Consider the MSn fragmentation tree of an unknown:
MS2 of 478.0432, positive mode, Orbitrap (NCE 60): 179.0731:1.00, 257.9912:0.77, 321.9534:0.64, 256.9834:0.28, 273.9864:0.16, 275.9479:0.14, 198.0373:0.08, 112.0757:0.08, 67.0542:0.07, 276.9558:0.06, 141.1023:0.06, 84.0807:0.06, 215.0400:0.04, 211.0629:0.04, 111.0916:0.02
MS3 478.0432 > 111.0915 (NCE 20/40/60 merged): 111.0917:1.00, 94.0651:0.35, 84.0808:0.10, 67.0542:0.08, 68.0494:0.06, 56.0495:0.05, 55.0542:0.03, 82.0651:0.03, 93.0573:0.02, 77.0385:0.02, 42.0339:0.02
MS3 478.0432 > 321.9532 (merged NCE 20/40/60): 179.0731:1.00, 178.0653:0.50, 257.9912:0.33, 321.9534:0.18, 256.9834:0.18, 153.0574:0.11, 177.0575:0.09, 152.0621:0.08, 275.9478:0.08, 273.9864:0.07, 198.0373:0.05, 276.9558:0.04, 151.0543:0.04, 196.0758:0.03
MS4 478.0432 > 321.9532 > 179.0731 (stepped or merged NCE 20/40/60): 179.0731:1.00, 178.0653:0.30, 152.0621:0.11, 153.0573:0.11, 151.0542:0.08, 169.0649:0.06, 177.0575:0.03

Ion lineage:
C20H21BrN3O4S+ -(C14H10BrNO4S)-> C6H11N2+
C20H21BrN3O4S+ -(C7H12N2O2)-> C13H9BrNO2S+
- How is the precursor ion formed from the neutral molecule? [M+H]+
- Which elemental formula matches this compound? C20H20BrN3O4S
- Ontology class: Benzothiazines
- Please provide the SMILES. NC(=O)C1CCN(C(=O)CN2c3ccc(Br)cc3-c3ccccc3S2(=O)=O)CC1
- Substance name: 1-[(9-BROMO-5,5-DIOXIDO-6H-DIBENZO[C,E][1,2]THIAZIN-6-YL)ACETYL]-4-PIPERIDINECARBOXAMIDE
